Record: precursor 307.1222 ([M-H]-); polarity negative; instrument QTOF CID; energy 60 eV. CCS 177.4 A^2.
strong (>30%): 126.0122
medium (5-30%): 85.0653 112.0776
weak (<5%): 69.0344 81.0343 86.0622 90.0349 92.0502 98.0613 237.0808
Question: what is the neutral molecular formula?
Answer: C16H21ClN2O2
Question: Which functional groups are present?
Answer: amide; benzene ring; piperidine; aryl chloride
Question: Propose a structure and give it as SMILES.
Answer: CCCC(=O)N1CCCC(C(=O)Nc2cccc(Cl)c2)C1
